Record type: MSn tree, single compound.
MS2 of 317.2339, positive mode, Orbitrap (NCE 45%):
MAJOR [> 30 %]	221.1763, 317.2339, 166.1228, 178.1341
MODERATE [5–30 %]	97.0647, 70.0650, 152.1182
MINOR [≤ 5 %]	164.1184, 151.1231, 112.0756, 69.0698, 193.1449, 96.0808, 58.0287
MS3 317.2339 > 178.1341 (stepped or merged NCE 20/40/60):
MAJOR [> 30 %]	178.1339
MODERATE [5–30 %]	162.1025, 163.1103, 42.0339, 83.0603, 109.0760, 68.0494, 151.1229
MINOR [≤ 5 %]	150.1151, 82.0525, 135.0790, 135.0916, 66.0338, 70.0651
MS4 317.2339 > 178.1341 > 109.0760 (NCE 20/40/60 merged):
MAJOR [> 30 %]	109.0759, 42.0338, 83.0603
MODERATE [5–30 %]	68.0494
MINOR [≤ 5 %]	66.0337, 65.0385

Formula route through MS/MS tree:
C18H29N4O+ -(C8H13NO)-> C10H16N3+ -(C4H7N)-> C6H9N2+
Question: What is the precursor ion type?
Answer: [M+H]+
Question: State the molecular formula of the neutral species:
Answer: C18H28N4O
Question: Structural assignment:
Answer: Cc1cc(N2CCN(C(=O)C3CC3(C)C)CC2)nc(C(C)C)n1
